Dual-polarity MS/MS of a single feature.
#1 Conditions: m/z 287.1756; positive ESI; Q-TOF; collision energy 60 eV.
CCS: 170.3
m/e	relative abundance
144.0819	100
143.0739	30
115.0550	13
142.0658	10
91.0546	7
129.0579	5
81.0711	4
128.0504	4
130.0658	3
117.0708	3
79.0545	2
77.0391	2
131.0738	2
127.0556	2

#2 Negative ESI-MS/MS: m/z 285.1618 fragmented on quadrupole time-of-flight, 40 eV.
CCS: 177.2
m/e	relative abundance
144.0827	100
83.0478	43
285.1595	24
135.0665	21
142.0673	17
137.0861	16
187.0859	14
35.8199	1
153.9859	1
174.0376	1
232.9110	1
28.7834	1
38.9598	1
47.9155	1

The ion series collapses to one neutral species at 286.1683 from 287.1756 as [M+H]+; 286.1691 from 285.1618 as [M-H]-.
FORMULA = C17H22N2O2
FRAGMENTS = from the [M-H]- precursor, 144.0827 C10H10N-, 142.0673 C10H8N-, 137.0861 C8H11NO-
SMILES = Cc1cccc2[nH]cc(CC(=O)NCC3CCCC3O)c12
